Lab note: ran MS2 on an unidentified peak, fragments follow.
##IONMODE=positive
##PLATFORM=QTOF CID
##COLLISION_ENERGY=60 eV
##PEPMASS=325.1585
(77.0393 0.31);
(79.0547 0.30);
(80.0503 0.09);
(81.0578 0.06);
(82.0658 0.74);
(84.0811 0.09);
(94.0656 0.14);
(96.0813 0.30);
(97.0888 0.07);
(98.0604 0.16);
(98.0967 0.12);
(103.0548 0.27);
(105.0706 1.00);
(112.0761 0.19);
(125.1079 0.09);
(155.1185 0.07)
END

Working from [M+H]+: M = 325.1585 - 1.0073 = 324.1512 Da.
Mass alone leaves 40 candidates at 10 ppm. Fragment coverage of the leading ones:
C14H18F2N6O +0.6 ppm, 100%
C16H24N2O3S +1.4 ppm, 100%
C16H21FN2O4 +8.3 ppm, 100%
C12H20N8OS +9.7 ppm, 100%
Tied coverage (C16H24N2O3S / C14H18F2N6O). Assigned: C16H24N2O3S | +1.4 ppm | RDBE 6
Major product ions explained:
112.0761 C6H10NO+, loss of C10H15NO2S
105.0706 C8H9+, loss of C8H16N2O3S
103.0548 C8H7+, loss of C8H18N2O3S
96.0813 C6H10N+, loss of C10H15NO3S
82.0658 C5H8N+, loss of C11H17NO3S
79.0547 C6H7+, loss of C10H18N2O3S
77.0393 C6H5+, loss of C10H20N2O3S; phenyl
Structural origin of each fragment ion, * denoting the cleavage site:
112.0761 *OC1CCN(C)CC1*
105.0706 *c1ccc(C)cc1C
103.0548 *c1ccc(C)cc1C
96.0813 *C1CCN(C)CC1*
Identified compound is 4-(2,4-dimethylbenzenesulfonyl)-6-methyl-octahydro-2H-pyrido[4,3-b][1,4]oxazine; C16H24N2O3S; Cc1ccc(S(=O)(=O)N2CCOC3CCN(C)CC32)c(C)c1
No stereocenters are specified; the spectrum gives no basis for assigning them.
